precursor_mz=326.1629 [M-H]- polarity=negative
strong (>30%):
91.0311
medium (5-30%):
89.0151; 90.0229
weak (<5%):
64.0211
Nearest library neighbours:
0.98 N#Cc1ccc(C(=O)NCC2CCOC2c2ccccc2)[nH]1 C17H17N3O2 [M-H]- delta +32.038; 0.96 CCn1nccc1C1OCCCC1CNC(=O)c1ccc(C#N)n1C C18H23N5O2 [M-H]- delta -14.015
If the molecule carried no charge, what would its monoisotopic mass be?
327.1695
Possible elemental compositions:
C17H21N5O2 (+2.0 ppm), C17H29NOS2 (+3.4 ppm), C9H25N7O4S (+4.0 ppm), C13H27ClFN3O3 (-7.1 ppm); 30 CHNOPSFCl formulas within 10 ppm
Which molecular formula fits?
C17H21N5O2
Assigned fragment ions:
91.0311 C5H3N2-, 90.0229 C5H2N2-, 89.0151 C5HN2-
Annotation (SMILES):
CCn1nccc1C1OCCCC1CNC(=O)c1ccc(C#N)[nH]1
MS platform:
Bruker timsTOF Pro 2
Collision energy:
60 eV
CCS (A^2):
179.5
